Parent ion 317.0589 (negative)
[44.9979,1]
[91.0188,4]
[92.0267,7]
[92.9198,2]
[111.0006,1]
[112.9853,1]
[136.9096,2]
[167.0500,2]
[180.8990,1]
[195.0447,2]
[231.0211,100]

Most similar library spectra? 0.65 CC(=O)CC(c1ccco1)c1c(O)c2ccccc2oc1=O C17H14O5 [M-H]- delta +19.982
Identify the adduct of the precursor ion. [M-H]-
State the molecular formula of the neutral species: C17H15ClO4
Calculated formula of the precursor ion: C17H14ClO4-
Based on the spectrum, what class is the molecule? Benzophenones
Proposed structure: c1cc(C(=O)c2ccc(OC(C)(C)C(=O)O)cc2)ccc1Cl
Compound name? Fenofibric acid
Instrument: Orbitrap ID-X, MSn scans merged into one pseudo-MS2
CE: merged NCE 15/20/40/60
